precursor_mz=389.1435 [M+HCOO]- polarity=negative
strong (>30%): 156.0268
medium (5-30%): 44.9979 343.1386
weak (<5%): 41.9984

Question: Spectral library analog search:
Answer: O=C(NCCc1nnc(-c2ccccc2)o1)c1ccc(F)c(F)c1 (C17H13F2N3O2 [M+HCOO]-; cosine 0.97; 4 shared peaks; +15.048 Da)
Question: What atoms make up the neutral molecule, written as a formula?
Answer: C18H18F2N4O
Question: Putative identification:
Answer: 3,5-DIFLUORO-N-(2-{3-PROPYL-3H-IMIDAZO[4,5-B]PYRIDIN-2-YL}ETHYL)BENZAMIDE
Question: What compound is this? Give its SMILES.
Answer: CCCn1c(CCNC(=O)c2cc(F)cc(F)c2)nc2cccnc21
Question: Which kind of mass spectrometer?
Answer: Orbitrap ID-X
Question: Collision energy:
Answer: 20% (normalized)
